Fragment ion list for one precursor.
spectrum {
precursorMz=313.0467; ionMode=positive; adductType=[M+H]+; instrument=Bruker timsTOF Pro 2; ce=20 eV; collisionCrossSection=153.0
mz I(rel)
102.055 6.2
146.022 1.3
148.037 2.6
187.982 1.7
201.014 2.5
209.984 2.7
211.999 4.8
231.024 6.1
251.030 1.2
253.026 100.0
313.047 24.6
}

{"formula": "C10H11F3N2O4S", "smiles": "CN(CCC(=O)O)S(=O)(=O)c1cccnc1C(F)(F)F"}
